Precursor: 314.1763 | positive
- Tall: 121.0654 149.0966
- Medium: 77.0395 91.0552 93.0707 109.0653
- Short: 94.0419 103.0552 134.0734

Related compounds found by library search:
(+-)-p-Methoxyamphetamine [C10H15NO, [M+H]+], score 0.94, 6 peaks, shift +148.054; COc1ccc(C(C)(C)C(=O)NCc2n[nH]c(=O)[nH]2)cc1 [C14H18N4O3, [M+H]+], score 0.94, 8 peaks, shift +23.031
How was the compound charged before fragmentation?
[M+H]+
Possible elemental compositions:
C19H23NO3 (+3.9 ppm), C16H27NO3S (-6.8 ppm), C14H23F4NO2 (+8.1 ppm); 25 CHNOPSFCl formulas within 10 ppm
Which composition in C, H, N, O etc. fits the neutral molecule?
C19H23NO3
Can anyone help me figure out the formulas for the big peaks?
149.0966 C10H13O+; 121.0654 C8H9O+; 109.0653 C7H9O+; 93.0707 C7H9+; 91.0552 C7H7+
Characteristic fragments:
77.0395 = phenyl
Degrees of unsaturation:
9
Give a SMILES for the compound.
c1(OC)ccc(C(C)(C)C(=O)N2CCCc3occc3C2)cc1
Instrument:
Bruker timsTOF Pro 2
CE:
40 eV
